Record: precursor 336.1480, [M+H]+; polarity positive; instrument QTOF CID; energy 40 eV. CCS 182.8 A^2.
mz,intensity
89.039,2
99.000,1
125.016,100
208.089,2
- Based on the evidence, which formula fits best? C17H22ClN3O2
- Formula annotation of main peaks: 125.016 C7H6Cl+
- Seeing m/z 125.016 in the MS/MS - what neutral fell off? C10H17N3O2
- Do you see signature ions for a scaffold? 125.016 = chlorobenzyl
- Which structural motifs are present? amide, lactam, tertiary amine, benzene ring, piperidine, aryl chloride
- Inferred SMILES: O=C1CCC(C(=O)NC2CCN(Cc3ccc(Cl)cc3)CC2)N1
- Name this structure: (2R)-N-{1-[(4-chlorophenyl)methyl]piperidin-4-yl}-5-oxopyrrolidine-2-carboxamide
